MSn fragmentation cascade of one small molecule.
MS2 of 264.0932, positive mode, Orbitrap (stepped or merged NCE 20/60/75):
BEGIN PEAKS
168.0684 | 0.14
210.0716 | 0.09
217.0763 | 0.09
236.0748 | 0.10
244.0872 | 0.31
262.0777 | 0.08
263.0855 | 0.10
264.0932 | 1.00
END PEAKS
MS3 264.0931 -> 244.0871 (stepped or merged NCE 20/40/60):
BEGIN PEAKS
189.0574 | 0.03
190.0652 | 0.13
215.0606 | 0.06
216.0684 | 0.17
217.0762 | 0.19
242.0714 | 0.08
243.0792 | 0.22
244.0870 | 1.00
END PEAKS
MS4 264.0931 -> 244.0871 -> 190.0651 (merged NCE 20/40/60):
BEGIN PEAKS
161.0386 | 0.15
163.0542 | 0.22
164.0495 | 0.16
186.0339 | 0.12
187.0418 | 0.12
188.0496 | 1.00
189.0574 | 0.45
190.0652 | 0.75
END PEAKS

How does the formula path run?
C16H11FN3+ -(FH)-> C16H10N3+ -(C2H2N2)-> C14H8N+
Precursor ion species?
[M+H]+
What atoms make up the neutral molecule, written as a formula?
C16H10FN3
Compound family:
Pyridoindoles
Candidate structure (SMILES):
c12cc(-c3ccc(F)nc3)ccc1c1cnccc1[nH]2
